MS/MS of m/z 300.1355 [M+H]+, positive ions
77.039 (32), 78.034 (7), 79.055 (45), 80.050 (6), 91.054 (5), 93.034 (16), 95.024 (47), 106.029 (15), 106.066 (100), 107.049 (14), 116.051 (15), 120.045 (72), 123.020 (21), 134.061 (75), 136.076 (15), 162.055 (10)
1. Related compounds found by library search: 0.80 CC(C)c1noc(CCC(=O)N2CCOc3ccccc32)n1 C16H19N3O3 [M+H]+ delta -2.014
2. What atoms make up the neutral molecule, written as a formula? C16H17N3O3
3. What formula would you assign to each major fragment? 134.061 C8H8NO+; 120.045 C7H6NO+; 106.066 C7H8N+; 95.024 C4H3N2O+; 79.055 C6H7+
4. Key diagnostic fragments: 77.039 = phenyl
5. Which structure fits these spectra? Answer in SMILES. CCCn1nc(C(=O)N2CCOc3ccccc32)ccc1=O
6. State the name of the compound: 6-(3,4-dihydro-2H-1,4-benzoxazine-4-carbonyl)-2-propyl-2,3-dihydropyridazin-3-one
7. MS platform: Bruker timsTOF Pro 2
8. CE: 60 eV
